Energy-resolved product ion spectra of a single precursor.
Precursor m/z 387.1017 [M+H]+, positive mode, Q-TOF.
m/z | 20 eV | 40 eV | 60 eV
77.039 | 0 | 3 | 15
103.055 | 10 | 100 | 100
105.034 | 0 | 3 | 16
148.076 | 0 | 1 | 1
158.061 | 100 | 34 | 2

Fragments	158.061 C10H8NO+, 105.034 C7H5O+, 77.039 C6H5+
Formula	C19H18N2O5S
Smiles	CN(C)S(=O)(=O)c1ccc(C(=O)OCc2ncc(-c3ccccc3)o2)cc1
